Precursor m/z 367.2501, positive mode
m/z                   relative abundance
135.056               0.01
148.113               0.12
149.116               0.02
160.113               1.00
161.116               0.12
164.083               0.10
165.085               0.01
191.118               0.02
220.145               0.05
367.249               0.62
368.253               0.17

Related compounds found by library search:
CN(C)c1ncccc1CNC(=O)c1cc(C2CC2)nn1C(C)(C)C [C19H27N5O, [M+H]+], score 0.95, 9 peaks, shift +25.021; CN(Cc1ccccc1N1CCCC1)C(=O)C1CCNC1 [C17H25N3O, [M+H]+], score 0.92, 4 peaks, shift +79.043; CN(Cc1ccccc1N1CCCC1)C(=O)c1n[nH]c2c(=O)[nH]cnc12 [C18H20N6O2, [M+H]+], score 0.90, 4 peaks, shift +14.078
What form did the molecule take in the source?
[M+H]+
Molecular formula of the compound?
C22H30N4O
2D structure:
CC(C)(C)n1nc(C2CC2)cc1C(=O)NCc1ccccc1N1CCCC1
Instrument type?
Bruker timsTOF Pro 2
Which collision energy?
20 eV
Collision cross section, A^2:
198.4
